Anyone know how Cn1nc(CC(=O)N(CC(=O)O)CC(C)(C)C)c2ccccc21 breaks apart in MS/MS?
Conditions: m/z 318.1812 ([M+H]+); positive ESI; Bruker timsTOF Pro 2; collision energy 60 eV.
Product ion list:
m/e              rel. int. (%)    ion
--------------------------------------------------
91.055           44
102.047          2
117.058          13
118.066          39
145.076          100              C9H9N2+
CCS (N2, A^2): 178.1
